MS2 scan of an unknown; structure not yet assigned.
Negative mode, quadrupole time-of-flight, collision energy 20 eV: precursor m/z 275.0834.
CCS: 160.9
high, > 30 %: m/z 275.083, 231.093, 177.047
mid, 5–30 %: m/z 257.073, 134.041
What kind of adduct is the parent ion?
[M-H]-
Q: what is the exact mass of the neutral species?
276.0910
Elemental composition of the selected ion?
C14H12FN2O3-
What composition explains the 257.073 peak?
C14H10FN2O2-
State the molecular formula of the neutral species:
C14H13FN2O3
RDBE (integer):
9
Assigned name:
1-(5-fluoro-1H-indole-2-carbonyl)pyrrolidine-3-carboxylic acid
Write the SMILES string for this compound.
c1(C(=O)N2CCC(C(=O)O)C2)cc2cc(F)ccc2[nH]1
